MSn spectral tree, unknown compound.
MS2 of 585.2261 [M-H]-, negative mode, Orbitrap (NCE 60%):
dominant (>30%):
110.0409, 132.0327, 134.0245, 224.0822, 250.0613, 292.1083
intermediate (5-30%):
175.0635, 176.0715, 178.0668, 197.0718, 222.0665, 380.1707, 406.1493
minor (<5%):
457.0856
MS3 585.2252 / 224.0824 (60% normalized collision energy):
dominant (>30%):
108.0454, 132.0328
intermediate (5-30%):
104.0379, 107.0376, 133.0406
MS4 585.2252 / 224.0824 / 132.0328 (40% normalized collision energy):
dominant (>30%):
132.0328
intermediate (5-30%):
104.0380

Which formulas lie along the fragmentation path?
C31H30FN6O5-, minus C18H20FN3O4 gives C13H10N3O-, minus C6H6N gives C7H4N2O-
- What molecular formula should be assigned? C31H31FN6O5
- Canonical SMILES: O=C(NCCN1CCOCC1)c1cc2c(Oc3ccc(NC(=O)C4(C(=O)Nc5ccc(F)cc5)CC4)cc3)ccnc2[nH]1
- Name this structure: Tyrosine kinase inhibitor
